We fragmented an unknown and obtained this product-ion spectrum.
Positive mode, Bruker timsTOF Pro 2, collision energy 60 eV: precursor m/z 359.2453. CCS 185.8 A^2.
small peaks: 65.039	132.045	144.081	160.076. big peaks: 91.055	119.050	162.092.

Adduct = [M+H]+
Precursor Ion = C20H31N4O2+
Formula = C20H30N4O2
Smiles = CN(C)Cc1ccccc1C(=O)N1CCN(C2CCCCNC2=O)CC1
